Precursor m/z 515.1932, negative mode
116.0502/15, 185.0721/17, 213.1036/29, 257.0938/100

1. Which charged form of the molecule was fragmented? [2M-H]-
2. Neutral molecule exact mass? 258.1004
3. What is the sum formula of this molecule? C14H14N2O3
4. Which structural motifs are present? carboxylic acid; amide; benzene ring; indole
5. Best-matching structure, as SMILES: c1ccc2[nH]c(C(=O)NC3(C(=O)O)CCC3)cc2c1
6. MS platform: Bruker timsTOF Pro 2
7. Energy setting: 20/40/60 eV combined
8. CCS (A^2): 231.8
